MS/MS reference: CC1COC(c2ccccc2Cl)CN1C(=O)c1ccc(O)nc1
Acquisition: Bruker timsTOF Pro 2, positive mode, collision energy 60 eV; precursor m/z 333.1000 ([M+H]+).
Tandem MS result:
# Dominant [>30%]
78.035 [C5H4N+]	94.030 [C5H4NO+]	103.055 [C8H7+]	122.025 [C6H4NO2+]	124.040 [C6H6NO2+]	125.016 [C7H6Cl+]	139.031 [C8H8Cl+]	162.012 [C9H5ClN+]
